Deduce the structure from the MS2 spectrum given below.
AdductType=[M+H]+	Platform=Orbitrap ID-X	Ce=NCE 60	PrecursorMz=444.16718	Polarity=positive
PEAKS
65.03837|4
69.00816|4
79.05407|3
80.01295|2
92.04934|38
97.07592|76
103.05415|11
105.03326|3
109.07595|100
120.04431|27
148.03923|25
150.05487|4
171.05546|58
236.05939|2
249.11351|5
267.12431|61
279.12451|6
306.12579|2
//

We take [M+H]+, so the intact neutral weighs 444.16718 - 1.0073 = 443.1599 Da.
My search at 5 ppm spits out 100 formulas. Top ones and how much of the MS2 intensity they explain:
C15H23FN9O4P +1.0 ppm, 100%
C24H21N5O4 +1.2 ppm, 99%
C21H22FN5O5 -1.3 ppm, 100%
C12H24F2N9O5P -1.6 ppm, 100%
Coverage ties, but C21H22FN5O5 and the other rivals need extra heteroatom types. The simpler C24H21N5O4 is right (+1.2 ppm; RDBE 17).
Explaining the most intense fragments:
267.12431 C15H15N4O+, loss of C9H7NO3
171.05546 C10H7N2O+, loss of C14H15N3O3
120.04431 C7H6NO+, loss of C17H16N4O3
97.07592 C5H9N2+, loss of C19H13N3O4
92.04934 C6H6N+, loss of C18H16N4O4
Note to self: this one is O1COc2ccc(NC(=O)Cn3c(-n4nc(C)cc4C)nc(-c4ccccc4)cc3=O)cc21, C24H21N5O4.
